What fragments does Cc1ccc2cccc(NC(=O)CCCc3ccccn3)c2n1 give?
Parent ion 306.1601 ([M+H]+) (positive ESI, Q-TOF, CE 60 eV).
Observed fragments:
[65.0386,3] [78.0340,9] [92.0496,45] [115.0543,2] [118.0644,5] [120.0812,100] [159.0928,6]
